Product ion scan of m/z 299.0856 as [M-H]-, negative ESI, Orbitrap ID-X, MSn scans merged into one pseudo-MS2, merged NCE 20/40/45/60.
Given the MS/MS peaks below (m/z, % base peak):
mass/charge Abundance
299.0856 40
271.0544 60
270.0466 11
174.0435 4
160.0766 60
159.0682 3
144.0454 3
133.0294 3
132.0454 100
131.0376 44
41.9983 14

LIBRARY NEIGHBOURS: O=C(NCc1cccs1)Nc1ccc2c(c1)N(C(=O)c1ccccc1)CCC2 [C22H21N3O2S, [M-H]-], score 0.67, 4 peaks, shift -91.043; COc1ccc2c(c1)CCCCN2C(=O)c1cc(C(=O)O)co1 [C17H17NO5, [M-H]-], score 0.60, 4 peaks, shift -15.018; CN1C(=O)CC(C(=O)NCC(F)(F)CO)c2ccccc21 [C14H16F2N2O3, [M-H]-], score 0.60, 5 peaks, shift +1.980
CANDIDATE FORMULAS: C16H16N2O2S (-1.2 ppm), C10H15F3N2O5 (-1.4 ppm), C9H13FN8OS (+3.9 ppm), C11H19F3N2S2 (-4.3 ppm); 24 CHNOPSFCl formulas within 5 ppm
FORMULA: C16H16N2O2S
FRAGMENTS: 271.0544 C14H11N2O2S-, 270.0466 C14H10N2O2S-, 174.0435 C9H6N2O2-, 160.0766 C10H10NO-, 144.0454 C9H6NO-, 132.0454 C8H6NO-, 131.0376 C8H5NO-, 41.9983 CNO-
SMILES: CCN1C(=O)Cc2cc(C(=O)NCc3cccs3)ccc21
NAME: 1-ETHYL-2-OXO-N-[(THIOPHEN-2-YL)METHYL]-2,3-DIHYDRO-1H-INDOLE-5-CARBOXAMIDE
